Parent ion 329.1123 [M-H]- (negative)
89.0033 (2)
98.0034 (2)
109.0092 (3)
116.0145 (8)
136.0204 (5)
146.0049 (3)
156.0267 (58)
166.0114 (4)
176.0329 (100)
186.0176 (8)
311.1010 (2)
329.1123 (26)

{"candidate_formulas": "C15H17F3N2O3 (+1.4 ppm), C13H19F5N2S (+2.0 ppm), C12H19ClN6O3 (-3.5 ppm), C10H18N8O3S (-8.1 ppm); 65 CHNOPSFCl formulas within 10 ppm", "formula": "C15H17F3N2O3", "fragments": "186.0176 C8H3F3NO-; 176.0329 C7H5F3NO-; 166.0114 C8H2F2NO-; 156.0267 C7H4F2NO-; 136.0204 C7H3FNO-; 116.0145 C7H2NO-", "groups": "amide, phenol, benzene ring, trifluoromethyl", "smiles": "FC(F)(F)c1ccc(O)c(NC(=O)C(C)NC(=O)C2CCC2)c1", "instrument": "Bruker timsTOF Pro 2", "collision_energy": "stepped 20/40/60 eV", "ccs": "176.2"}
